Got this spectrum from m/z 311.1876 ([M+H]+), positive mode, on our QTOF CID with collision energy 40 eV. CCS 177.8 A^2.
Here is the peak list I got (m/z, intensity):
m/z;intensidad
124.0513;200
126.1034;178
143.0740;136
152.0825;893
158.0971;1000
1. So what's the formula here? C18H22N4O
2. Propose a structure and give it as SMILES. n1(C)nc(CC)cc1NC(=O)C(C)c1cn(C)c2ccccc12
